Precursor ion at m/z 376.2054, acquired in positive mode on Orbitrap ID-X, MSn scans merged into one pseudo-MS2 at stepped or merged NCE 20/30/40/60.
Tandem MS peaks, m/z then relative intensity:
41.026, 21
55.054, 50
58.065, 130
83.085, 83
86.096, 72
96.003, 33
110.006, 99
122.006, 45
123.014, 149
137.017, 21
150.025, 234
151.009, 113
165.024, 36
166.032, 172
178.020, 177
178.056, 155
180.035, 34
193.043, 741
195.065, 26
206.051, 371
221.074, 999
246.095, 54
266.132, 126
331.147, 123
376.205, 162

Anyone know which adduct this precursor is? [M+H]+
Which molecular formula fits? C20H29N3O2S
Putative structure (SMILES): COc1ccc2sc(N(CCCN(C)C)C(=O)C3CCCCC3)nc2c1
